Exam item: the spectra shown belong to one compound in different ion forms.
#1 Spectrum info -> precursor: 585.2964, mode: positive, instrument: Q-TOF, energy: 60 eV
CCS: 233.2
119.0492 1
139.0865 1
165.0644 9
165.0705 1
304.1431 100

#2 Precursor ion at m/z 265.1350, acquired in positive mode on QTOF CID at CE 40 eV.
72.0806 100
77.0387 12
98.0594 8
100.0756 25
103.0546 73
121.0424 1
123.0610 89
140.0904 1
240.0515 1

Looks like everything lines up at 281.1536 from 585.2964 as [2M+Na]+; 281.1543 from 265.1350 as [M+H-NH3]+ neutral.
Q: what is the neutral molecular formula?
C14H20FN3O2
Determine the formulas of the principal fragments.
from the [M+H-NH3]+ precursor, 123.0610 C8H8F+; 103.0546 C8H7+; 100.0756 C5H10NO+; 77.0387 C6H5+; 72.0806 C4H10N+
2D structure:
CC(C)(CNC(=O)NCCc1cccc(F)c1)C(N)=O
